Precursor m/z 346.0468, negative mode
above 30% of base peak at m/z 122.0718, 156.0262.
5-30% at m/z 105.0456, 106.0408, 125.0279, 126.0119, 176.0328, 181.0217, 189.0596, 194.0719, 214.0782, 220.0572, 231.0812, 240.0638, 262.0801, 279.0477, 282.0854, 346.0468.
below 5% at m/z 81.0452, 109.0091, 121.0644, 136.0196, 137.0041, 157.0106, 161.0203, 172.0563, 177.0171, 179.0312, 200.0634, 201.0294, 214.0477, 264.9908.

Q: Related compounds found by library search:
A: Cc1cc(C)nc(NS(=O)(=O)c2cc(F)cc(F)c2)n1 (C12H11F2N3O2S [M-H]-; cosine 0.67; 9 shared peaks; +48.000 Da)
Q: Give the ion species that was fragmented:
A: [M-H]-
Q: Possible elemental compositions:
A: C13H12F3N3O3S (-3.1 ppm), C11H6F5N7O (-3.8 ppm), C9H15ClF5NO5 (-5.2 ppm), C13H10ClF4N5 (-5.8 ppm), C14H5N9O3 (+7.3 ppm); 110 CHNOPSFCl formulas within 10 ppm
Q: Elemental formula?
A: C13H12F3N3O3S
Q: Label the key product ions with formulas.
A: 279.0477 C12H10FN3O2S-, 122.0718 C6H8N3-, 106.0408 C5H4N3-, 105.0456 C6H5N2-
Q: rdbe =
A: 8
Q: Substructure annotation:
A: sulfonamide, benzene ring, pyrimidine, aryl fluoride
Q: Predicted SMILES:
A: Cc1cc(C)nc(NS(=O)(=O)c2ccc(OC(F)F)c(F)c2)n1
Q: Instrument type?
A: Bruker timsTOF Pro 2
Q: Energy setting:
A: 40 eV
Q: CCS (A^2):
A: 172.1
